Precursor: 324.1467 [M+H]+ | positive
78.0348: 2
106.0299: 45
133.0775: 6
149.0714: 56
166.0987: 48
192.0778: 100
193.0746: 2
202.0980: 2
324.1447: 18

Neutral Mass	323.1382
Formula	C17H17N5O2
Fragments	192.0778 C9H10N3O2+; 166.0987 C8H12N3O+; 149.0714 C8H9N2O+; 133.0775 C8H9N2+; 106.0299 C6H4NO+
Smiles	N#Cc1cccc(CNC(=O)NCCNC(=O)c2cccnc2)c1
Name	N-[2-({[(3-cyanophenyl)methyl]carbamoyl}amino)ethyl]pyridine-3-carboxamide
Instrument	Bruker timsTOF Pro 2
Collision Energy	20 eV
Ccs	173.4
